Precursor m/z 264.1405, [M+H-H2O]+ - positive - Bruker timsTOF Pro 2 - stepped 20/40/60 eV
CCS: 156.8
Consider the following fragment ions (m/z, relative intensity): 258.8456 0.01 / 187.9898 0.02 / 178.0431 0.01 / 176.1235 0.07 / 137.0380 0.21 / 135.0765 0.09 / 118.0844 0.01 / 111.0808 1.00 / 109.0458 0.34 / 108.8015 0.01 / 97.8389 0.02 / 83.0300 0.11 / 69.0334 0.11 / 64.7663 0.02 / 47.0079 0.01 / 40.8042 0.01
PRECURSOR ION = C15H19FNO2+
FRAGMENTS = 111.0808 C7H11O+; 109.0458 C7H6F+; 69.0334 C4H5O+
FORMULA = C15H20FNO3
SMILES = CCC(CC)(CC(=O)O)NC(=O)c1ccc(F)cc1C
